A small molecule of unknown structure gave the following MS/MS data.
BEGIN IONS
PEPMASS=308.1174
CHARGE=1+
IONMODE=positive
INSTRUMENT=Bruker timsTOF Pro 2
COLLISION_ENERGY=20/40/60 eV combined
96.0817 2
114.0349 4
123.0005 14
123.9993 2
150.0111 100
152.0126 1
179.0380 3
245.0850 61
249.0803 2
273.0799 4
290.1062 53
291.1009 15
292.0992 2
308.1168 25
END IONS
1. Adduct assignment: [M+H]+
2. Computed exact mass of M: 307.1088
3. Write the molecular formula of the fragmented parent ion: C15H19ClN3O2+
4. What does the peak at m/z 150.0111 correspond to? C8H5ClN+
5. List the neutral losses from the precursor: H2O (water) to 290.1062
6. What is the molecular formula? C15H18ClN3O2
7. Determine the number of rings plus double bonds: 8
8. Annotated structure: O=C(N)CC1(O)CCCN(Cc2ccc(Cl)cc2C#N)C1
